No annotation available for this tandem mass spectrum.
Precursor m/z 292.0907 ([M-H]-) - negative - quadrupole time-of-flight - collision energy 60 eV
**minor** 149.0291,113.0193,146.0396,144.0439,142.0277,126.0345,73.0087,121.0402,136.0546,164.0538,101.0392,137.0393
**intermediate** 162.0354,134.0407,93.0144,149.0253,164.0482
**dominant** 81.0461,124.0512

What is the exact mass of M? 293.0976
Formula, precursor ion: C14H12F2N3O2-
Major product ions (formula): 164.0482 C7H6N3O2-; 134.0407 C8H5FN-; 124.0512 C5H6N3O-; 93.0144 C6H2F-; 81.0461 C4H5N2-
State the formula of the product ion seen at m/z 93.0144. C6H2F-
Loss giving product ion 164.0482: C7H6F2
Predicted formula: C14H13F2N3O2
Compute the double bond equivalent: 9
Present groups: amide; benzene ring; pyrimidine; aryl fluoride
Structure, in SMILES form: Cc1cc(NC(=O)CCc2cc(F)ccc2F)nc(=O)[nH]1
